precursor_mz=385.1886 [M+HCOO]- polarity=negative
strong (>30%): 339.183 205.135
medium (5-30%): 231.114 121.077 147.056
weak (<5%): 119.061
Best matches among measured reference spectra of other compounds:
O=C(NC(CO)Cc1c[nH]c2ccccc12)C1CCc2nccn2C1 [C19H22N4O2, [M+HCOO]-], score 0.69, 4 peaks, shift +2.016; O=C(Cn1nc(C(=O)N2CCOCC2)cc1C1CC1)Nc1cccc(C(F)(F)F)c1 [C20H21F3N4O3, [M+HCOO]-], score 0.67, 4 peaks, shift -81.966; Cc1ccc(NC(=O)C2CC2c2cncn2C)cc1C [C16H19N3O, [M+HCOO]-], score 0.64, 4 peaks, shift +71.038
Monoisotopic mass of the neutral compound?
340.1899
Formulas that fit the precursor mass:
C19H24N4O2 (+1.4 ppm), C16H28ClF3N2 (+3.2 ppm), C11H29ClN8S (-6.0 ppm); 39 CHNOPSFCl formulas within 10 ppm
What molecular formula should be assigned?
C19H24N4O2
What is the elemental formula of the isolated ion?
C20H25N4O4-
Formula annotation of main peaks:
339.183 C19H23N4O2-; 231.114 C13H15N2O2-; 205.135 C12H17N2O-; 147.056 C8H7N2O-; 121.077 C7H9N2-; 119.061 C7H7N2-
Detected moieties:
amide; urea; benzene ring; pyridine
Give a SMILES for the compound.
CC(C)CC(=O)Nc1cccc(CNC(=O)NCc2cccnc2)c1
Which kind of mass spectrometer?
Bruker timsTOF Pro 2
CE:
20/40/60 eV combined
CCS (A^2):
195.8
